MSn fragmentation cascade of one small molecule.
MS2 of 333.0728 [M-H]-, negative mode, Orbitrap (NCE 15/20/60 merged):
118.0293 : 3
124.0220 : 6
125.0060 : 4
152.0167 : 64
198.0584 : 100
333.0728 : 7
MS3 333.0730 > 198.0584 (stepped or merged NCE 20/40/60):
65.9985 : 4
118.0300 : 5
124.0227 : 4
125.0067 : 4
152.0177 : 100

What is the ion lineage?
C16H17N2O2S2- -(C7H5NS)-> C9H12NO2S-
Question: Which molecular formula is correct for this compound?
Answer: C16H18N2O2S2
Question: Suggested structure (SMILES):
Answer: CCOC(=O)c1c(NC(=S)Nc2ccccc2)sc(C)c1C
